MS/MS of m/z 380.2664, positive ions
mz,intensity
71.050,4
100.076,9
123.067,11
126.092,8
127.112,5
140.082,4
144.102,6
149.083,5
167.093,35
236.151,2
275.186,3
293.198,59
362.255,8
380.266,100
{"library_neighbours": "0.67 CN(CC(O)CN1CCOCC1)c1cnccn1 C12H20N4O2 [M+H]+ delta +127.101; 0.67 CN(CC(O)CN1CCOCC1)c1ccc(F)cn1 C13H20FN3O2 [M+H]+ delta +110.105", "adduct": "[M+H]+", "candidate_formulas": "C19H33N5O3 (+2.1 ppm), C13H34N9O2P (+4.8 ppm), C24H33N3O (-8.5 ppm); 18 CHNOPSFCl formulas within 10 ppm", "formula": "C19H33N5O3", "fragments": "293.198 C15H25N4O2+, 167.093 C7H11N4O+, 123.067 C5H7N4+", "smiles": "CC(C)C1OCCCC1Nc1cc(NCC(O)CN2CCOCC2)ncn1", "instrument": "Bruker timsTOF Pro 2", "collision_energy": "20/40/60 eV combined", "ccs": "204.7"}
